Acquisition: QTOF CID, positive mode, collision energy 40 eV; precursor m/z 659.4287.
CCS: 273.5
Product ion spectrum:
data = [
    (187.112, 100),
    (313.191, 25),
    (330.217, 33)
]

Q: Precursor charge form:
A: [2M+H]+
Q: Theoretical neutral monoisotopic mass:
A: 329.2103
Q: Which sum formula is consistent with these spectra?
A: C19H27N3O2
Q: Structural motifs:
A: amide; urea; benzene ring; piperidine
Q: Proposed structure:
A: NC(=O)N1CCC(NC(=O)c2ccc(C3CCCCC3)cc2)CC1
